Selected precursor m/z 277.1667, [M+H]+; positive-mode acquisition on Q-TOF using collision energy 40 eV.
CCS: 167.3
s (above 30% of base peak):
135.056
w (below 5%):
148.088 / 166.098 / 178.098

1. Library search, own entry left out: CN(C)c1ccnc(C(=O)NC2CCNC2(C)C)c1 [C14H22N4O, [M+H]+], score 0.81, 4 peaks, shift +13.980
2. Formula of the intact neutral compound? C14H20N4O2
3. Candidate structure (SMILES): CN(CCC(=O)NC1CC1)C(=O)c1n[nH]c2c1CCC2
4. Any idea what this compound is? 3-(1-{1H,4H,5H,6H-cyclopenta[c]pyrazol-3-yl}-N-methylformamido)-N-cyclopropylpropanamide
